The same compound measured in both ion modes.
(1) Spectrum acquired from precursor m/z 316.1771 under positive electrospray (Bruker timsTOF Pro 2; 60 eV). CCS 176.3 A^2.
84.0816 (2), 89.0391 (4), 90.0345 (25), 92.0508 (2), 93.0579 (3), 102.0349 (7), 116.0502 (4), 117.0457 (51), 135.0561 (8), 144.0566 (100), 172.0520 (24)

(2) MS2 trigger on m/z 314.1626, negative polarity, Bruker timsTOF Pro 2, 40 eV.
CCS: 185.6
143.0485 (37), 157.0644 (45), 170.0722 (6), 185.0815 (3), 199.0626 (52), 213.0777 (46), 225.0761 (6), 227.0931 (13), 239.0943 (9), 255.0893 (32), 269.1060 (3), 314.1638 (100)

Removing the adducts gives 315.1698 from 316.1771 as [M+H]+, 315.1699 from 314.1626 as [M-H]-.
Suggest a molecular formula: C16H21N5O2. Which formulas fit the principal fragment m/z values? from the [M+H]+ precursor, 172.0520 C9H6N3O+, 144.0566 C8H6N3+, 135.0561 C7H7N2O+, 102.0349 C7H4N+, 90.0345 C6H4N+. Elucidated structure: CN(C)CC1CN(C(=O)c2ccc(-c3ncn[nH]3)cc2)CCO1.
